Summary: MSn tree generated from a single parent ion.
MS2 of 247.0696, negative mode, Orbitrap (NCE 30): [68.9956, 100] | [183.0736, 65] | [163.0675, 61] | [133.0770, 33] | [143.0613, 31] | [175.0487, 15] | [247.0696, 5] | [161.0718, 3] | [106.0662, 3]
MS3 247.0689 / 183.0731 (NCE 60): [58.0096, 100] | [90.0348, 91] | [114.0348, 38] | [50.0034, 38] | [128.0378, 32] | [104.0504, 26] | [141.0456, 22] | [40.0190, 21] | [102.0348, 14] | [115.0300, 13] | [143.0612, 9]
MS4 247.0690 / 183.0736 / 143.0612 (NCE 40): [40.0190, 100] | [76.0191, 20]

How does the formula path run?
C10H10F3N2O2-, minus CHFO2 gives C9H9F2N2-, minus F2H2 gives C9H7N2-
{"adduct": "[M-H]-", "formula": "C10H11F3N2O2", "smiles": "CC(C(=O)O)n1nc(C(F)(F)F)c2c1CCC2"}
